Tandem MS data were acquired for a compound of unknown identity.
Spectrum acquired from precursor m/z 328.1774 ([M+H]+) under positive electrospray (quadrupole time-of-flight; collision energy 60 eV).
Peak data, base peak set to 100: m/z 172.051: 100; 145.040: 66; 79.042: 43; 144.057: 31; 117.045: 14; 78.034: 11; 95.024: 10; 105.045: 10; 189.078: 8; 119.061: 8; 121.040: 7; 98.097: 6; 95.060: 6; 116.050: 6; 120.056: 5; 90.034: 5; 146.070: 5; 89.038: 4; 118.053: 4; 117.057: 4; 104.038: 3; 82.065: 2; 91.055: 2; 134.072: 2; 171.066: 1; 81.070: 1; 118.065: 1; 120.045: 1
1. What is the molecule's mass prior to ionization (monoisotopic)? 327.1695
2. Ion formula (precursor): C17H22N5O2+
3. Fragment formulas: 172.051 C9H6N3O+; 145.040 C8H5N2O+; 144.057 C8H6N3+; 117.045 C7H5N2+; 79.042 C5H5N+
4. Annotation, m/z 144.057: C8H6N3+
5. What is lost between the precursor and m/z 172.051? C8H16N2O
6. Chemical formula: C17H21N5O2
7. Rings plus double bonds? 10
8. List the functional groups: amide, pyridine, piperidine, pyrazole
9. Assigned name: N-(1-acetyl-2-methylpiperidin-4-yl)-1-(pyridin-4-yl)-1H-pyrazole-4-carboxamide
10. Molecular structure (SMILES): CC(=O)N1CCC(NC(=O)c2cnn(-c3ccncc3)c2)CC1C
